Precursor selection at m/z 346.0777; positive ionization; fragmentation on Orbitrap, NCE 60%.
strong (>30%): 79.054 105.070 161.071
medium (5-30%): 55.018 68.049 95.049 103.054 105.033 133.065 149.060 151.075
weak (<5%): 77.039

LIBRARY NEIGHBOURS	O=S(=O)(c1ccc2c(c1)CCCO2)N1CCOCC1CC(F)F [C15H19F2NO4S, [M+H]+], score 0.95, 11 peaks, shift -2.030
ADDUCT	[M+H]+
NEUTRAL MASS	345.0705
FORMULA	C14H19NO5S2
FRAGMENTS	133.065 C9H9O+, 105.070 C8H9+, 105.033 C7H5O+, 103.054 C8H7+, 79.054 C6H7+, 77.039 C6H5+, 68.049 C4H6N+, 55.018 C3H3O+
SMILES	c1(S(=O)(=O)N2CCC(S(C)(=O)=O)C2)ccc2c(c1)CCCO2
